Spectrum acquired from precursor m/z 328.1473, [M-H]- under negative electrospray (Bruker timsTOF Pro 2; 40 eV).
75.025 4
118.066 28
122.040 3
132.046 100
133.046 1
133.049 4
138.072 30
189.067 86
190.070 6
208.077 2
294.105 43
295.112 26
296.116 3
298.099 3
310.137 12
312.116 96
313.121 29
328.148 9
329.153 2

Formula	C18H20FN3O2
Rdbe	10
Smiles	CNC(=O)c1ccc(C)c(NC(=O)c2ccc(N(C)C)c(F)c2)c1
Name	3-[4-(dimethylamino)-3-fluorobenzamido]-N,4-dimethylbenzamide
